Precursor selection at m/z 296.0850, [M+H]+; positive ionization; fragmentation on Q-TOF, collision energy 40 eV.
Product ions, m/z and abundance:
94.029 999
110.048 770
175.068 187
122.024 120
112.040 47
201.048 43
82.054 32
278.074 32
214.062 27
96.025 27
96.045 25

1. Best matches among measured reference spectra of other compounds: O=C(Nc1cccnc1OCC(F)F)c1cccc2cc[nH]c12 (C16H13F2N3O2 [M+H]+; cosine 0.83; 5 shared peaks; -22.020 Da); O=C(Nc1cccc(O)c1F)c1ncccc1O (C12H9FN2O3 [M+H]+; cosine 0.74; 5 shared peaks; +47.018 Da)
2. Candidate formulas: C6H17ClF2N5O2P (+0.3 ppm), C7H17Cl2F2N5O (-0.3 ppm), C13H11F2N3O3 (+3.0 ppm), C12H16ClF2NO3 (-3.2 ppm), C17H14NO2P (+5.1 ppm); 42 CHNOPSFCl formulas within 10 ppm
3. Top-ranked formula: C13H11F2N3O3
4. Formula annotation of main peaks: 278.074 C13H10F2N3O2+; 201.048 C8H7F2N2O2+; 175.068 C7H9F2N2O+; 94.029 C5H4NO+; 82.054 C4H6N2+
5. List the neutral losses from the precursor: H2O (water) to 278.074
6. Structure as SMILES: O=C(Nc1cccnc1OCC(F)F)c1ncccc1O
